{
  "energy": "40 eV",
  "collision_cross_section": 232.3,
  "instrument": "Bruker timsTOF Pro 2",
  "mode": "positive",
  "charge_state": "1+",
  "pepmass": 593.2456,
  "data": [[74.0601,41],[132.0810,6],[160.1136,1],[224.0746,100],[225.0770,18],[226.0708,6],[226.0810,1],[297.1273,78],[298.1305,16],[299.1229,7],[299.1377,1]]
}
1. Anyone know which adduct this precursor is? [2M+H]+
2. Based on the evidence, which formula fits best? C14H20N2O3S
3. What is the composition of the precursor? C28H41N4O6S2+
4. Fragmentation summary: 224.0746 C11H14NO2S+, 132.0810 C9H10N+, 74.0601 C3H8NO+
5. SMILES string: CC(=O)N(C)C(C)c1cccc(N2CCCS2(=O)=O)c1
